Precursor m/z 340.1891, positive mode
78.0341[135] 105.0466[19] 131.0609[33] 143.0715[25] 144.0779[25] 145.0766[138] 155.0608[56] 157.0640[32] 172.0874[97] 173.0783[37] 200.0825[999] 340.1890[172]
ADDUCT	[M+H]+
CANDIDATE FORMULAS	C14H30FN3OS2 (+1.2 ppm), C19H24F3NO (+2.4 ppm), C17H21N7O (+3.1 ppm); 32 CHNOPSFCl formulas within 10 ppm
FORMULA	C17H21N7O
PRECURSOR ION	C17H22N7O+
FRAGMENTS	200.0825 C11H10N3O+, 172.0874 C10H10N3+, 155.0608 C10H7N2+, 78.0341 C5H4N+
SMILES	CCc1c(C(=O)NCc2nncn2C(C)C)cnn1-c1ccccn1
NAME	5-ethyl-N-{[4-(propan-2-yl)-4H-1,2,4-triazol-3-yl]methyl}-1-(pyridin-2-yl)-1H-pyrazole-4-carboxamide
INSTRUMENT	Bruker timsTOF Pro 2
COLLISION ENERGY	stepped 20/40/60 eV
CCS	188.4
